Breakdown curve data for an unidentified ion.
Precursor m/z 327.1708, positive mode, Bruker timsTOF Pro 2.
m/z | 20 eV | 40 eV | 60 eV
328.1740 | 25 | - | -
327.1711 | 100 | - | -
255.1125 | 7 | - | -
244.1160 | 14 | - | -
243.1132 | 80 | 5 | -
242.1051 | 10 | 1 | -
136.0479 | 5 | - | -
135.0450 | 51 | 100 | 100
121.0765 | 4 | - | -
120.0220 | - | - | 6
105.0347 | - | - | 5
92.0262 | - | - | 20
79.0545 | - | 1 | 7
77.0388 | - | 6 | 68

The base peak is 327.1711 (C19H23N2O3+) when the collision energy is low and 135.0450 (C8H7O2+) when it is high.
{"adduct": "[M+H]+", "fragments": "243.1132 C14H15N2O2+; 135.0450 C8H7O2+; 92.0262 C6H4O+; 77.0388 C6H5+", "formula": "C19H22N2O3", "smiles": "COc1ccccc1C(=O)Nc1ccc(NC2CCOCC2)cc1"}
